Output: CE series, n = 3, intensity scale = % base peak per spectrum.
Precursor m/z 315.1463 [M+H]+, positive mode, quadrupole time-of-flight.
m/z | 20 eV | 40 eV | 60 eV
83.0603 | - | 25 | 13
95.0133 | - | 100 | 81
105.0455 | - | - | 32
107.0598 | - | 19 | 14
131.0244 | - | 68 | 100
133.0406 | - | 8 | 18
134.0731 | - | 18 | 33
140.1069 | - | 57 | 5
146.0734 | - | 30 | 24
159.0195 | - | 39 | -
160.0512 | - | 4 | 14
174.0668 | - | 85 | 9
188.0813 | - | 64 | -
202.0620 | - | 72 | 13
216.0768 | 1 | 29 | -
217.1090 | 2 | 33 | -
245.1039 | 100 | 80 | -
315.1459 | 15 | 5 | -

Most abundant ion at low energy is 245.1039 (C12H13N4O2+); at high energy it is 131.0244 (C7H3N2O+).
Fragments	245.1039 C12H13N4O2+; 217.1090 C11H13N4O+; 216.0768 C11H10N3O2+; 202.0620 C10H8N3O2+; 188.0813 C10H10N3O+; 174.0668 C9H8N3O+; 160.0512 C8H6N3O+; 159.0195 C8H3N2O2+
Formula	C16H18N4O3
Name	2-(furan-2-yl)-5-[4-(2-methylpropanoyl)piperazin-1-yl]-1,3-oxazole-4-carbonitrile
Smiles	CC(C)C(=O)N1CCN(c2oc(-c3ccco3)nc2C#N)CC1
